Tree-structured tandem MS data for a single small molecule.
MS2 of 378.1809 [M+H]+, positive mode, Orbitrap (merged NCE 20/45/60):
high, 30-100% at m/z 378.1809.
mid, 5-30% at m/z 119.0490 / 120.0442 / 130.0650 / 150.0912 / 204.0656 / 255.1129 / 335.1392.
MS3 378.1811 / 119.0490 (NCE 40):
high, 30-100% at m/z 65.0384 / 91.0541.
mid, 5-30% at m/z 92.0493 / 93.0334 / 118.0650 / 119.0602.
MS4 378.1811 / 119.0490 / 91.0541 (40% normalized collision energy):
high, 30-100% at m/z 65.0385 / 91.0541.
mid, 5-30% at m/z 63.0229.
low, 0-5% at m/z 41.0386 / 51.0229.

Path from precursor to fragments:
C22H24N3O3+, minus C14H17N3O2 gives C8H7O+, minus CO gives C7H7+
FORMULA	C22H23N3O3
SMILES	COc1ccccc1N1CCN(C(=O)c2cc(-c3ccc(C)cc3)on2)CC1
